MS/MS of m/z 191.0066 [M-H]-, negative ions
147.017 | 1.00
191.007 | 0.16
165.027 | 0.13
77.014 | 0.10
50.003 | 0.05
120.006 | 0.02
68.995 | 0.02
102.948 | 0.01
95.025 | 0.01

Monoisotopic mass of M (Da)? 192.0147. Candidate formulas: C11H6ClF (-1.7 ppm), C9H2F2N2O (+1.9 ppm), C6H3F3N2O2 (-4.1 ppm). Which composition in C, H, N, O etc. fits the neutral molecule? C6H3F3N2O2. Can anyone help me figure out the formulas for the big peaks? 147.017 C5H2F3N2-; 77.014 C4HN2-. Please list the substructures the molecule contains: carboxylic acid, pyrimidine, trifluoromethyl. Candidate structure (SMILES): O=C(O)c1nccc(C(F)(F)F)n1. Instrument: Orbitrap ID-X. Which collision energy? NCE 15%.
